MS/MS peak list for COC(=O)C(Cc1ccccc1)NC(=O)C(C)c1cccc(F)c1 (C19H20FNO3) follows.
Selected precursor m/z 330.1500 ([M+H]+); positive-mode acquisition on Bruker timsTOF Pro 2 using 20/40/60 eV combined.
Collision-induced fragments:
120.081:100 123.061:61[C8H8F+] 103.055:45 180.102:26[C10H14NO2+] 270.129:18[C17H17FNO+] 77.040:8 330.151:2[C19H21FNO3+]
CCS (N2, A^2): 171.0
